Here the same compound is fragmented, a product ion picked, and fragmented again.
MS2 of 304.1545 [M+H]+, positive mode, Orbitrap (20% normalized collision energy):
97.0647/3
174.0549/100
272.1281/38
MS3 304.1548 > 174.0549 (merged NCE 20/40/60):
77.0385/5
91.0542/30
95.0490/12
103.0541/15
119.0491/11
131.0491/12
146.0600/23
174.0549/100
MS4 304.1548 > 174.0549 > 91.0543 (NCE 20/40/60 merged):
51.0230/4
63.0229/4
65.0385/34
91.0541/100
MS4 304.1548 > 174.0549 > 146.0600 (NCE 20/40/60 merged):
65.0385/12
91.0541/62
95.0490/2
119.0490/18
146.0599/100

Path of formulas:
C17H22NO4+ -(C7H14O2)-> C10H8NO2+ -(C3HNO2)-> C7H7+
C17H22NO4+ -(C7H14O2)-> C10H8NO2+ -(CO)-> C9H8NO+
- Best-fit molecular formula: C17H21NO4
- Best-matching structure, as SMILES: C1COCCC1(C)NC(=O)c1oc2ccccc2c1COC
